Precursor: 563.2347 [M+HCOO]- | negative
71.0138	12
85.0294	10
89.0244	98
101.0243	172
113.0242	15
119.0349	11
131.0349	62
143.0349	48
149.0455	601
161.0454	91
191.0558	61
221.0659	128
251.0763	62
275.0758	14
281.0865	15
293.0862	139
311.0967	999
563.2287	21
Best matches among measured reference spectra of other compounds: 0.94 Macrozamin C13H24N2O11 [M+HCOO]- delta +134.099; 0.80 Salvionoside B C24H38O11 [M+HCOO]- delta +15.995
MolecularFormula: C24H38O12
Report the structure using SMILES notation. CC(=O)C=C=C1C(C)(C)CC(O)CC1(C)OC1OC(COC2OCC(O)(CO)C2O)C(O)C(O)C1O
Instrument: Orbitrap ID-X
Which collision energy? NCE 15
